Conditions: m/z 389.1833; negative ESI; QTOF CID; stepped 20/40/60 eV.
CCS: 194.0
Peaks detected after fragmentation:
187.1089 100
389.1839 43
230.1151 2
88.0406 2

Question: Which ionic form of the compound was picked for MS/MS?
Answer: [M-H]-
Question: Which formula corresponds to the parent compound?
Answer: C19H26N4O5
Question: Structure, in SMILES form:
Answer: CN(CC(=O)O)CC1CN(C(=O)NC2CC(=O)N(c3ccccc3)C2)CCO1
